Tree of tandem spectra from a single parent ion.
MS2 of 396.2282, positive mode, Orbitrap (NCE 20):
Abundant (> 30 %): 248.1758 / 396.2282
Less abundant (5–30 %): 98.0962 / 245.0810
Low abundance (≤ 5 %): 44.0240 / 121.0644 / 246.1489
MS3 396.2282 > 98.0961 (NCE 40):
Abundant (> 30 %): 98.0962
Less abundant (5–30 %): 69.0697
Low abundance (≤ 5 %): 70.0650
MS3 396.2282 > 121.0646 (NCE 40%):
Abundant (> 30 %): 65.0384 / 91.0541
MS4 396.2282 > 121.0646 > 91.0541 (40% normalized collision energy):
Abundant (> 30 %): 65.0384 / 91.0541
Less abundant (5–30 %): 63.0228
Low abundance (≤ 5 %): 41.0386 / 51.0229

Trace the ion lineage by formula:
C23H30N3O3+ -(C17H18N2O3)-> C6H12N+
C23H30N3O3+ -(C15H21N3O2)-> C8H9O+ -(CH2O)-> C7H7+
Q: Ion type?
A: [M+H]+
Q: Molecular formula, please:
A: C23H29N3O3
Q: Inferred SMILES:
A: COc1ccccc1CC(=O)N1CCC(Cn2nc3c(cc2=O)CCCC3)CC1
